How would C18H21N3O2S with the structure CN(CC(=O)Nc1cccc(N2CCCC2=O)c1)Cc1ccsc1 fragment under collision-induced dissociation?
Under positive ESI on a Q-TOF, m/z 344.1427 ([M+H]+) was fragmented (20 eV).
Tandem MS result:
strong (>30%): 273.106 344.143
medium (5-30%): 140.054 97.012 189.103
weak (<5%): 215.083 246.124
